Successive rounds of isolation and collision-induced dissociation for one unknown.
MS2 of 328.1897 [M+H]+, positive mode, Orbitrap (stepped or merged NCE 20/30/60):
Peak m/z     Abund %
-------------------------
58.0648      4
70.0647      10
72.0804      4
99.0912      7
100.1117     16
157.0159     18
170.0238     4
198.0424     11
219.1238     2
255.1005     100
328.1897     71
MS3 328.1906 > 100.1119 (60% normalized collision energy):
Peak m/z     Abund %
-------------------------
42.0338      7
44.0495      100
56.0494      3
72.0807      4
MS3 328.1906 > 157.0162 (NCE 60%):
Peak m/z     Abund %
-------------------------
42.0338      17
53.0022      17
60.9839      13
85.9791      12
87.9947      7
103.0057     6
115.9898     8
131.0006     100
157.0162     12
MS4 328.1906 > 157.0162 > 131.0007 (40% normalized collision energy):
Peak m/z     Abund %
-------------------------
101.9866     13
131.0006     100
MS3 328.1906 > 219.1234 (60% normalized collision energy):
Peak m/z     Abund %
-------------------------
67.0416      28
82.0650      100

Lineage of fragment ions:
C15H27ClN5O+ -(C9H13ClN4O)-> C6H14N+
C15H27ClN5O+ -(C9H21N3)-> C6H6ClN2O+ -(C2H2)-> C4H4ClN2O+
C15H27ClN5O+ -(C4H12ClN)-> C11H15N4O+
{"formula": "C15H26ClN5O", "smiles": "CCN(CC)CCn1ncc(N2CCN(C)CC2)c(Cl)c1=O"}
